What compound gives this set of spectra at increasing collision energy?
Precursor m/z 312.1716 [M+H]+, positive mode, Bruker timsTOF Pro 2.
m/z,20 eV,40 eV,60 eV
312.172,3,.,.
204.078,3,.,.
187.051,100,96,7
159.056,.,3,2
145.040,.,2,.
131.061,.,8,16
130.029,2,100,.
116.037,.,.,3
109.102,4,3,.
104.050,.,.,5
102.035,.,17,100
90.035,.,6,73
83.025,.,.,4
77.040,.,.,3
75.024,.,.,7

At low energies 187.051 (C10H7N2O2+) dominates the spectrum; 102.035 (C7H4N+) does so at high energies.
- What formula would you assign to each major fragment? 187.051 C10H7N2O2+, 131.061 C8H7N2+, 130.029 C8H4NO+, 102.035 C7H4N+, 90.035 C6H4N+
- Composition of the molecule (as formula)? C18H21N3O2
- What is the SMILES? Cc1noc(-c2ccccc2C(=O)NC2CC23CCCCC3)n1
- Identify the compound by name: 2-(3-methyl-1,2,4-oxadiazol-5-yl)-N-{spiro[2.5]octan-1-yl}benzamide
